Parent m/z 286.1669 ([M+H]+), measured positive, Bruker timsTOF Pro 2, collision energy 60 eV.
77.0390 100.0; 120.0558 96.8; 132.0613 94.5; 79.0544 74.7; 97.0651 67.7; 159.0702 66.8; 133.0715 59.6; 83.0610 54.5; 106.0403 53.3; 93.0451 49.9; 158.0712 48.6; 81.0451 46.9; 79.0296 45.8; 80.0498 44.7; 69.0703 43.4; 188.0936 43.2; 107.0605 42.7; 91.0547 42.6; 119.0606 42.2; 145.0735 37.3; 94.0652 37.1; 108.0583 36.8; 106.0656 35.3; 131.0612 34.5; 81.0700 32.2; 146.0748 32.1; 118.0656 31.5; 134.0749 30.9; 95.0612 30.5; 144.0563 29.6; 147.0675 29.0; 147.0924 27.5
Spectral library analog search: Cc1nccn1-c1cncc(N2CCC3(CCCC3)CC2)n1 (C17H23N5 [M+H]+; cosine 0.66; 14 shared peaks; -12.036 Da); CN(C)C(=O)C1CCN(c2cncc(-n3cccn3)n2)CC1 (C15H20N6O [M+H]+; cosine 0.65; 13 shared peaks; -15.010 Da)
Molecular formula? C15H19N5O
Can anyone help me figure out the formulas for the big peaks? 120.0558 C6H6N3+; 97.0651 C6H9O+; 83.0610 C4H7N2+; 79.0544 C6H7+; 77.0390 C6H5+
Identify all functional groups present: pyrrolidine; imidazole
Enter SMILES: Cc1nccn1-c1cncc(N2CCC3(CCOC3)C2)n1
